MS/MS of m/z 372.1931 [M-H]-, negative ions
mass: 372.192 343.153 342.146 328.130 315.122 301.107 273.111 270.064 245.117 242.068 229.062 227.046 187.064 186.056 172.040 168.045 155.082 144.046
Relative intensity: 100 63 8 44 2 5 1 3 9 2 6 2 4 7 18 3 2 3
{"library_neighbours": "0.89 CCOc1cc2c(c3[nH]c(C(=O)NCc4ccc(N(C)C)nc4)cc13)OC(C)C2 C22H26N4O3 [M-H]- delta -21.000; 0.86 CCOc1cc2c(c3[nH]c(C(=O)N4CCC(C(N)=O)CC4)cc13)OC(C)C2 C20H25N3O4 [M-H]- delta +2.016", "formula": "C20H27N3O4", "groups": "amide, benzene ring, indole", "smiles": "CCOc1cc2c(c3[nH]c(C(=O)NCC(=O)NC(C)(C)C)cc13)OC(C)C2", "instrument": "Bruker timsTOF Pro 2", "collision_energy": "stepped 20/40/60 eV", "ccs": "210.2"}
